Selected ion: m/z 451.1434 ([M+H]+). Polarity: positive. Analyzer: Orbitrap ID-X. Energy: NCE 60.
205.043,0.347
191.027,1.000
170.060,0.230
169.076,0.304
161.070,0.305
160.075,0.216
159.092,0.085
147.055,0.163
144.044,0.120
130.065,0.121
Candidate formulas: C23H22N4O4S (-0.1 ppm), C17H21F3N4O7 (-0.2 ppm), C17H27ClF4N2O3S (-1.3 ppm), C19H25ClF2N2O6 (-1.8 ppm), C20H21ClF2N6O2 (-4.7 ppm); 139 CHNOPSFCl formulas within 5 ppm
Determine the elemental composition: C23H22N4O4S
Give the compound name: methyl rac-(2S)-3-(1H-indol-3-yl)-2-[[2-[(4-oxo-3H-quinazolin-2-yl)methylsulfanyl]acetyl]amino]propanoate
Connectivity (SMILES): COC(=O)C(Cc1c[nH]c2ccccc12)NC(=O)CSCc1nc(=O)c2ccccc2[nH]1
